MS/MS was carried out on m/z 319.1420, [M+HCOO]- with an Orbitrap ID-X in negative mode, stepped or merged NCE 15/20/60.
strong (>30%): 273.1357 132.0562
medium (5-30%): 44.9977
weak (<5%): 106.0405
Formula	C14H18N4O2
Smiles	CC1(NC(=O)Nc2ccn3ccnc3c2)CCCOC1
